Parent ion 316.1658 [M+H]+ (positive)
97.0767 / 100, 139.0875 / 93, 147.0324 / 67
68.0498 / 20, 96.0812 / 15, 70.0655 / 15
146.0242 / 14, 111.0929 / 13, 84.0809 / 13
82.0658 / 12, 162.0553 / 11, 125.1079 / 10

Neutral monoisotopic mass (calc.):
315.1583
Empirical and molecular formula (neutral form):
C17H21N3O3
What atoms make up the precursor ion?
C17H22N3O3+
Assign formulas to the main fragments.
147.0324 C8H5NO2+; 146.0242 C8H4NO2+; 139.0875 C7H11N2O+; 111.0929 C6H11N2+; 97.0767 C5H9N2+; 96.0812 C6H10N+; 70.0655 C4H8N+; 68.0498 C4H6N+
What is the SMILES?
COc1cc(C#N)ccc1OCC(=O)N1CCN(C2CC2)CC1
Instrument:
Bruker timsTOF Pro 2
CE:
40 eV
Collision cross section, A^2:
176.7
